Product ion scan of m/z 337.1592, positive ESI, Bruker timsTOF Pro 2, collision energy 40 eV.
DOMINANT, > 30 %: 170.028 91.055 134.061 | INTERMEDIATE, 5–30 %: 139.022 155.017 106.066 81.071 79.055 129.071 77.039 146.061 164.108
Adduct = [M+H]+
Formula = C17H24N2O3S
Fragments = 170.028 C7H8NO2S+; 155.017 C7H7O2S+; 139.022 C7H7OS+; 134.061 C8H8NO+; 106.066 C7H8N+; 91.055 C7H7+; 81.071 C6H9+; 79.055 C6H7+
Diagnostic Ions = 91.055 = benzyl/tropylium, 77.039 = phenyl
Smiles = CC(C)NS(=O)(=O)c1cccc(CNC(=O)C2CC=CCC2)c1
